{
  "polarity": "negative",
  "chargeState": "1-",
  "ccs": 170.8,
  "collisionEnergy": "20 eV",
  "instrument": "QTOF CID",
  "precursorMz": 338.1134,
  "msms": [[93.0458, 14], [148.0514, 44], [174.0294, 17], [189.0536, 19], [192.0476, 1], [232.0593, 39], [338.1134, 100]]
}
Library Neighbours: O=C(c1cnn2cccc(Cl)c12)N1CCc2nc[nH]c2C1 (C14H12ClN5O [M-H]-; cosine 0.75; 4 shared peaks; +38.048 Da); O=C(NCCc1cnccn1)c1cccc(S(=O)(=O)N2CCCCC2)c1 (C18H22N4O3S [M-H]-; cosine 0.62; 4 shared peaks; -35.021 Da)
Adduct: [M-H]-
Formula: C16H16F3N3O2
Fragments: 232.0593 C10H9F3NO2-; 189.0536 C9H8F3O-; 148.0514 C7H6N3O-; 93.0458 C5H5N2-
Smiles: COC(C(=O)N1CCc2nc[nH]c2C1)c1ccccc1C(F)(F)F
